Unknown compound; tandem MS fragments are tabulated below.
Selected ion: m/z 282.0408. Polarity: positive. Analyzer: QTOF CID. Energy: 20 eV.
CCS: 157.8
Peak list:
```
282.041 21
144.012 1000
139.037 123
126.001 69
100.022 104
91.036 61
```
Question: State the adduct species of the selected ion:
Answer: [M+H]+
Question: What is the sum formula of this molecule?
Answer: C10H10F3NO3S
Question: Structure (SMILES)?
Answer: CC(CC(=O)Nc1cc(C(=O)O)cs1)C(F)(F)F
